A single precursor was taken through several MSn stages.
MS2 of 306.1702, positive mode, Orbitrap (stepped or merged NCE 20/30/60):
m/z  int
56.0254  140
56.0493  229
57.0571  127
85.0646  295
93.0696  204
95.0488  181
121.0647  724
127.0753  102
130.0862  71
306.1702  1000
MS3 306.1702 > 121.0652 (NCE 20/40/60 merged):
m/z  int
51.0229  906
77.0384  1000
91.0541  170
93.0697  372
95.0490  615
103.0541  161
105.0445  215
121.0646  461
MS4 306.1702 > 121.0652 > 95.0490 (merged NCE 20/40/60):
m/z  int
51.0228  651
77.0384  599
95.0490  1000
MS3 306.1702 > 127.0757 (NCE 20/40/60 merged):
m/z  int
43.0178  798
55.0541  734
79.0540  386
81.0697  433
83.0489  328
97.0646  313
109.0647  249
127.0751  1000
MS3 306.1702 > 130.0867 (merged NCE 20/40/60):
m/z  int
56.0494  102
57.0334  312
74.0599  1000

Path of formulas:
C17H24NO4+ -(C9H15NO3)-> C8H9O+ -(C2H2)-> C6H7O+
C17H24NO4+ -(C10H13NO2)-> C7H11O2+
C17H24NO4+ -(C11H12O2)-> C6H12NO2+
Q: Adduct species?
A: [M+H]+
Q: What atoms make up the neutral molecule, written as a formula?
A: C17H23NO4
Q: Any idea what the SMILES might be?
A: N1(C(=O)C(C)Oc2ccccc2)CC(OCC2CCOC2)C1
